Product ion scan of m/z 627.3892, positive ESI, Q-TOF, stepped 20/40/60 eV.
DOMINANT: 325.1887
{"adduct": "[2M+Na]+", "formula": "C18H26N2O2"}
